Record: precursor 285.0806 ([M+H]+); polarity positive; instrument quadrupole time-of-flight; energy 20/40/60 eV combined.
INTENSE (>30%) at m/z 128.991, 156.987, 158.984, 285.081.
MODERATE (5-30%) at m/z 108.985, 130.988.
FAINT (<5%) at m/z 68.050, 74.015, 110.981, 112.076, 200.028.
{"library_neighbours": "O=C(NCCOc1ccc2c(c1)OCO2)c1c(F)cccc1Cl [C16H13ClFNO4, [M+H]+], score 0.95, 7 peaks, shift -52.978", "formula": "C13H14ClFN2O2", "precursor_ion": "C13H15ClFN2O2+", "groups": "amide; secondary amine; benzene ring; morpholine; pyrrolidine; aryl fluoride; aryl chloride", "smiles": "O=C(c1cccc(F)c1Cl)N1CCOC2CNCC21"}
